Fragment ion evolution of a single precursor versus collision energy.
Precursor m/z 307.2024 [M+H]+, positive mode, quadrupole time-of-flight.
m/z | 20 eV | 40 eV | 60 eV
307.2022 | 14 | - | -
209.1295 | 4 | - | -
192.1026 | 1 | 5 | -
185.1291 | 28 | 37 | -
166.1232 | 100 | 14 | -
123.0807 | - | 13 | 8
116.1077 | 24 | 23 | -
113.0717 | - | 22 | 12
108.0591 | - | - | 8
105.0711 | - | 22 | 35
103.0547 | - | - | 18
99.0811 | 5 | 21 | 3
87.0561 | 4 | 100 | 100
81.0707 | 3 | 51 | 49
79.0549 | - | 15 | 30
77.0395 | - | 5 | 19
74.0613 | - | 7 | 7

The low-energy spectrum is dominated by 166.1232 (C10H16NO+), the high-energy spectrum by 87.0561 (C3H7N2O+).
Q: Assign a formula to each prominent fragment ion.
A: 185.1291 C9H17N2O2+; 166.1232 C10H16NO+; 123.0807 C8H11O+; 116.1077 C6H14NO+; 113.0717 C5H9N2O+; 105.0711 C8H9+; 103.0547 C8H7+; 99.0811 C6H11O+
Q: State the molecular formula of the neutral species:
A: C17H26N2O3
Q: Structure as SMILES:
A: Cc1cccc(C)c1OCCNC(=O)NC1CCOC(C)C1
